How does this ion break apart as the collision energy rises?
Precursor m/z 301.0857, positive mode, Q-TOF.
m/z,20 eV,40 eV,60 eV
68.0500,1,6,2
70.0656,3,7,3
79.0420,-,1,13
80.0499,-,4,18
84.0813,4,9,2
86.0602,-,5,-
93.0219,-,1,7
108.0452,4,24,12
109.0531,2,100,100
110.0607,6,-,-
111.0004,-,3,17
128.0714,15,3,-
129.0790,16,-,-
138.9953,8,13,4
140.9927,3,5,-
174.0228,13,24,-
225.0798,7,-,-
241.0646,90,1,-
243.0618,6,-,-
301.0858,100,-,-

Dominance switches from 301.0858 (C12H17N2O5S+) to 109.0531 (C6H7NO+) across the collision energy range.
adduct	[M+H]+
fragments	241.0646 C10H13N2O3S+; 174.0228 C6H8NO3S+; 138.9953 C5H3N2OS+; 129.0790 C6H11NO2+; 128.0714 C6H10NO2+; 109.0531 C6H7NO+; 108.0452 C6H6NO+; 80.0499 C5H6N+
formula	C12H16N2O5S
smiles	COc1cncc(S(=O)(=O)N(CCC(=O)O)C2CC2)c1
name	3-(N-cyclopropyl-5-methoxypyridine-3-sulfonamido)propanoic acid
